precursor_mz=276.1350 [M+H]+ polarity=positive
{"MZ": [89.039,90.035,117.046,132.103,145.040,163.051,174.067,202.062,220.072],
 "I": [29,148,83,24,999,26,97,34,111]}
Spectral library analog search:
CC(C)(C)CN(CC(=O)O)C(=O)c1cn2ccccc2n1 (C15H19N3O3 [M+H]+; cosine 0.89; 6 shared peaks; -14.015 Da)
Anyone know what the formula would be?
C14H17N3O3
Which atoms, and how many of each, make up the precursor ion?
C14H18N3O3+
Annotated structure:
CCC(C)N(CC(=O)O)C(=O)c1n[nH]c2ccccc12
Annotated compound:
2-[N-(butan-2-yl)-1-(1H-indazol-3-yl)formamido]acetic acid
Instrument:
Bruker timsTOF Pro 2
Collision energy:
20/40/60 eV combined
Collision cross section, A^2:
161.3
